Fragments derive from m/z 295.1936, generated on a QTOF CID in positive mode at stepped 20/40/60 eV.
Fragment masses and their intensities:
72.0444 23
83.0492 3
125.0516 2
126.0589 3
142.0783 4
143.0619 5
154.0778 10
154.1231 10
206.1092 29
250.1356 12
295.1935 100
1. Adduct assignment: [M+H]+
2. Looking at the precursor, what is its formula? C15H24FN4O+
3. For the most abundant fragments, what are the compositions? 250.1356 C13H17FN3O+, 206.1092 C11H13FN3+, 154.1231 C9H16NO+, 154.0778 C7H9FN3+, 72.0444 C3H6NO+
4. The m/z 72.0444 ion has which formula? C3H6NO+
5. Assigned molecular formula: C15H23FN4O
6. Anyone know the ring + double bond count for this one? 6
7. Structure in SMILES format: CCc1ncnc(N2CCC(CC(=O)N(C)C)CC2)c1F
